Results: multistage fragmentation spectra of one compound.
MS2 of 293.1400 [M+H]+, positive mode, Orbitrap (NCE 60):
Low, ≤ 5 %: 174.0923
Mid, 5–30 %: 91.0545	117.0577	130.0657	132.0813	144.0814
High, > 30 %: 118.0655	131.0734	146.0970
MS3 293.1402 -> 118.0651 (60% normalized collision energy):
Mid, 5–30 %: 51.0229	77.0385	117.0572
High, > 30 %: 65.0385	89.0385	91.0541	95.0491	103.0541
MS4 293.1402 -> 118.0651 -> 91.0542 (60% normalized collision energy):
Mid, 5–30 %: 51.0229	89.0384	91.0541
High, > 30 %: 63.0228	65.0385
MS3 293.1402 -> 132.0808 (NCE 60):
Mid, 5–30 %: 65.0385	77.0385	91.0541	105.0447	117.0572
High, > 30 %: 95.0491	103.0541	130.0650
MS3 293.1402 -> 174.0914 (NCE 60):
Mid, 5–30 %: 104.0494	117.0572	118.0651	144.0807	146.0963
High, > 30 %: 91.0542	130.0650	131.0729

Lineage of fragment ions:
C17H17N4O+ -(C9H9N3O)-> C8H8N+ -(CHN)-> C7H7+
C17H17N4O+ -(C8H7N3O)-> C9H10N+
C17H17N4O+ -(C6H5N3)-> C11H12NO+
Which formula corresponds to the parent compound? C17H16N4O. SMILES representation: CC1Cc2ccccc2N1C(=O)Cn1nnc2ccccc21.
